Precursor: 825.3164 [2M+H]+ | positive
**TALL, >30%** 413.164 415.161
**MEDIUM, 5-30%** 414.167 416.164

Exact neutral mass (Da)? 412.1554. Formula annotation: C23H25ClN2O3. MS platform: Bruker timsTOF Pro 2. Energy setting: 20 eV. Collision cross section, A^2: 286.6.
